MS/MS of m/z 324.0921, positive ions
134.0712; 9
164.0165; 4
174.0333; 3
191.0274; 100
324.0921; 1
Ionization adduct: [M+H]+. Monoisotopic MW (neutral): 323.0841. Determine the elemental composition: C16H13N5OS. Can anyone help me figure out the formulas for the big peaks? 191.0274 C9H7N2OS+; 134.0712 C7H8N3+. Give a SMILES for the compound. Cc1cn2nc(C(=O)Nc3nc4c(C)cccc4s3)ccc2n1. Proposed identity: 2-methyl-N-(4-methyl-1,3-benzothiazol-2-yl)imidazo[1,2-b]pyridazine-6-carboxamide. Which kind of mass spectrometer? Orbitrap ID-X. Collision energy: NCE 45%.
